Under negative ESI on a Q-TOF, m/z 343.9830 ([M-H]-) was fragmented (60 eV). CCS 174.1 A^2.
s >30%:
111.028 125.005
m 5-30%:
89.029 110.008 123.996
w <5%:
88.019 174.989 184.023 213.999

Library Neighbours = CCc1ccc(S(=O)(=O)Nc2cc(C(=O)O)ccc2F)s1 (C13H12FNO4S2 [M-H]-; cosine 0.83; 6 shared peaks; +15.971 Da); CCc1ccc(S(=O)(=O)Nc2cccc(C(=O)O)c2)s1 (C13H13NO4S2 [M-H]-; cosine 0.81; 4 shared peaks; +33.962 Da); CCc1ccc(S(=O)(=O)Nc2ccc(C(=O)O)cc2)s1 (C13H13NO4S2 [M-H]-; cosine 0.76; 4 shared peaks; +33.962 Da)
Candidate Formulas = C13H12ClNO4S2 (+1.9 ppm), C12H12NO5PS2 (+2.4 ppm), C11H8NO10P (+4.9 ppm); 101 CHNOPSFCl formulas within 10 ppm
Formula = C13H12ClNO4S2
Groups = carboxylic acid, aniline nitrogen, sulfonamide, benzene ring, thiophene, aryl chloride
Smiles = CCc1ccc(S(=O)(=O)Nc2ccc(Cl)c(C(=O)O)c2)s1
